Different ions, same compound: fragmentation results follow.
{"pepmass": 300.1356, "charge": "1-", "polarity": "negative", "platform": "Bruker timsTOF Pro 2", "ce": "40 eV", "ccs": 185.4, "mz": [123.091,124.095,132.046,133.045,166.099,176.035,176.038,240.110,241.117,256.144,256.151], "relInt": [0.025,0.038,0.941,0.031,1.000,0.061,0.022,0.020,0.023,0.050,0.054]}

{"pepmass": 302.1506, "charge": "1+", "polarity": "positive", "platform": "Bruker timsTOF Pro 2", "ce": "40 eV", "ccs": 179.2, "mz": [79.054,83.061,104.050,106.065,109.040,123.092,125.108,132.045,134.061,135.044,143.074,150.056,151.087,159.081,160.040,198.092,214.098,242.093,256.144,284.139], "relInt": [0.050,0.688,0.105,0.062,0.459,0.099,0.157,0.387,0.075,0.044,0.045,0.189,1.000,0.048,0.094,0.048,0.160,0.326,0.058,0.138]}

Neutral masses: 301.1429 from 300.1356 as [M-H]-, 301.1433 from 302.1506 as [M+H]+.
{"formula": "C16H19N3O3", "fragments": "from the [M-H]- precursor, 256.144 C15H18N3O-; 176.035 C9H6NO3-; 166.099 C8H12N3O-; 132.046 C8H6NO-", "smiles": "Cc1ccc(NC(=O)c2cc(C(C)C)nn2C)cc1C(=O)O"}
